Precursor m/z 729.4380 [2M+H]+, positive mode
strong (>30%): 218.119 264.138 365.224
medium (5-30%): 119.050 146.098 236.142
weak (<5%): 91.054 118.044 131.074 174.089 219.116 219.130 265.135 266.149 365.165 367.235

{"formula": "C23H28N2O2", "rdbe": "11", "smiles": "Cc1cc2c(cc1C)N(C(=O)c1ccc(CN(C)C(=O)C(C)C)cc1)CC2", "instrument": "Bruker timsTOF Pro 2", "collision_energy": "60 eV", "ccs": "272.8"}
